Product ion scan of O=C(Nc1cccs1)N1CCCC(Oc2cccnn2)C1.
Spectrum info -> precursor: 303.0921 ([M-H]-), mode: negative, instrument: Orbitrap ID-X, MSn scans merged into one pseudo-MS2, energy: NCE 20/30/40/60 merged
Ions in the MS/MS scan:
<5% at m/z 207.0590 49.0082.
5-30% at m/z 67.0188.
>30% at m/z 95.0249 41.0031.
